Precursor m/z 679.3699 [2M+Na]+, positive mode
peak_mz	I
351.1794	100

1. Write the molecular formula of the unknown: C18H24N4O2
2. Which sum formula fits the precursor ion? C36H48N8NaO4+
3. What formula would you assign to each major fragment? 351.1794 C18H24N4NaO2+
4. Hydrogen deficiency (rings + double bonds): 9
5. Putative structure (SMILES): CC(=O)NC(CC(=O)Nc1ccnn1C(C)C)c1ccc(C)cc1
6. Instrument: Bruker timsTOF Pro 2
7. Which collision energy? 40 eV
8. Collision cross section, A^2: 271.2
